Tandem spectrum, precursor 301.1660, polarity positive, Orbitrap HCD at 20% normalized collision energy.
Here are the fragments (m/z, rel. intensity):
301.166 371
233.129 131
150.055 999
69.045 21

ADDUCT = [M+H]+
NEUTRAL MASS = 300.1586
PRECURSOR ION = C16H21N4O2+
FRAGMENTS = 233.129 C13H17N2O2+; 150.055 C8H8NO2+
FORMULA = C16H20N4O2
RDBE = 9
GROUPS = amide, methoxy, pyridine, piperidine, imidazole
SMILES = COc1nc(C)ccc1C(=O)N1CCC(n2ccnc2)CC1
